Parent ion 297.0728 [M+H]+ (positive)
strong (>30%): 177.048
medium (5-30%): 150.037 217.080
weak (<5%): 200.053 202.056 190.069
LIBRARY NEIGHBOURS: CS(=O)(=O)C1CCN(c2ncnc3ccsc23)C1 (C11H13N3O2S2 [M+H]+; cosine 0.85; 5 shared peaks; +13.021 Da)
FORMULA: C13H16N2O2S2
SMILES: Cc1cccc2nc(N3CCC(S(C)(=O)=O)C3)sc12
INSTRUMENT: Orbitrap ID-X
COLLISION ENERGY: NCE 60
